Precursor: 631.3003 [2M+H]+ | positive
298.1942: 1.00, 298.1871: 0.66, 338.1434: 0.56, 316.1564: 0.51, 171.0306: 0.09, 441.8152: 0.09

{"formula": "C18H21NO4", "fragments": "316.1564 C18H22NO4+", "instrument": "Bruker timsTOF Pro 2", "collision_energy": "40 eV", "ccs": "238.9"}
